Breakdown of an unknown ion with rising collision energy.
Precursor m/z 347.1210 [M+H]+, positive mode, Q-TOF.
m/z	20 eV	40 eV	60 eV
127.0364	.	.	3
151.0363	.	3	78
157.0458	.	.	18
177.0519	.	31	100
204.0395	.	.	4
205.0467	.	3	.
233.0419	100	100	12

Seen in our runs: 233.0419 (C13H7F2O2+) tops the low-energy scan, 177.0519 (C11H7F2+) tops the high-energy scan.
fragments: 233.0419 C13H7F2O2+, 177.0519 C11H7F2+
formula: C18H16F2N2O3
smiles: O=C1CCN(C(=O)c2ccc(Oc3ccc(F)cc3F)cc2)CCN1
name: 1-[4-(2,4-difluorophenoxy)benzoyl]-1,4-diazepan-5-one
